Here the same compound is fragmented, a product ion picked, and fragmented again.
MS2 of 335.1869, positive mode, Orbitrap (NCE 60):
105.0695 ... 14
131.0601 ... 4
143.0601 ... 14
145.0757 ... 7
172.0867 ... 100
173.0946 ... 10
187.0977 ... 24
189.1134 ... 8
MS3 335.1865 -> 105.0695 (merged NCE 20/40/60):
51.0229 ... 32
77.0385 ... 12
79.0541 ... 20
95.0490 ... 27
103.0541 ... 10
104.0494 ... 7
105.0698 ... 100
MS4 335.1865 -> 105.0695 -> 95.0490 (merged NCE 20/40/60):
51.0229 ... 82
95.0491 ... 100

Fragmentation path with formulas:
C20H23N4O+ -(C12H14N4O)-> C8H9+
Adduct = [M+H]+
Formula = C20H22N4O
Smiles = Cc1ccccc1CCC(=O)NCc1ccc(-c2cnn(C)c2)nc1
